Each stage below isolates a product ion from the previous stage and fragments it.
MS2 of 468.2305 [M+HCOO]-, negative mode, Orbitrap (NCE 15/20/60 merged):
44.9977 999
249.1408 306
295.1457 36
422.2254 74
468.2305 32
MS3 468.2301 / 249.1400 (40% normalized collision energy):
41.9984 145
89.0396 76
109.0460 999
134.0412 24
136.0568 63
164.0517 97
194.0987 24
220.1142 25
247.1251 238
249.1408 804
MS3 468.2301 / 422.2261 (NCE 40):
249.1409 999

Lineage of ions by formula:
C26H31FN3O4-, minus C9H14FNO4 gives C17H17N2-
C26H31FN3O4-, minus CH2O2 gives C25H29FN3O2-
Assigned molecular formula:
C25H30FN3O2
Proposed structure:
Cc1ccc(CNC(=O)C2CCN(C(=O)NC3CC(c4ccccc4)C3)CC2)cc1F
